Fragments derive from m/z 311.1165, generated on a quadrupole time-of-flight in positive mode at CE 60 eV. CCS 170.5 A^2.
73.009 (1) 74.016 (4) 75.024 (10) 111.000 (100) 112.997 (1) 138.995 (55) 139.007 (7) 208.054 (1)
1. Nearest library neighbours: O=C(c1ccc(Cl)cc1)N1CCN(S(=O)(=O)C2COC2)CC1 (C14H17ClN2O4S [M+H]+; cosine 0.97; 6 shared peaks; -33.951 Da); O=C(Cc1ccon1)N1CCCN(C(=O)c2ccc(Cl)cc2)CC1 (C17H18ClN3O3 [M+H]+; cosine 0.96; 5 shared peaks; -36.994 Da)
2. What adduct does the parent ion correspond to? [M+H]+
3. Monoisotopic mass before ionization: 310.1084
4. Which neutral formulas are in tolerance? C15H19ClN2O3 (+2.6 ppm), C14H19N2O4P (+3.2 ppm), C8H16ClFN8O2 (+7.6 ppm); 46 CHNOPSFCl formulas within 10 ppm
5. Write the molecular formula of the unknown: C15H19ClN2O3
6. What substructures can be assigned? carboxylic acid; amide; tertiary amine; benzene ring; aryl chloride
7. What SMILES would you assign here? CC(C(=O)O)N1CCCN(C(=O)c2ccc(Cl)cc2)CC1
